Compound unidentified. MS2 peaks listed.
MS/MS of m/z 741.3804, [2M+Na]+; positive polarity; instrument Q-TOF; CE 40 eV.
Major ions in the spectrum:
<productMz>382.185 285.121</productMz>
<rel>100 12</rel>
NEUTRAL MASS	359.1957
FRAGMENTS	382.185 C18H25N5NaO3+
FORMULA	C18H25N5O3
RDBE	9
GROUPS	amide; alcohol; pyridine; piperidine
SMILES	n1ncn(C)c1CC1(O)CCCN(C(=O)c2cccnc2OC(C)C)C1
